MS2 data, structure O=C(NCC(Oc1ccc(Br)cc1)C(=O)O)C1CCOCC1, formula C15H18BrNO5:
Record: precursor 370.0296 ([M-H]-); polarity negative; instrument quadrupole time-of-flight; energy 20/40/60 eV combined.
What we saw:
- mz:78.9194 ab:12 Br-
- mz:98.0614 ab:3 C5H8NO-
- mz:124.0756 ab:5 C7H10NO-
- mz:128.0717 ab:33 C6H10NO2-
- mz:129.0547 ab:5
- mz:154.0867 ab:19 C8H12NO2-
- mz:170.9449 ab:41 C6H4BrO-
- mz:198.0773 ab:100 C9H12NO4-
- mz:370.0304 ab:61 C15H17BrNO5-
CCS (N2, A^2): 184.6
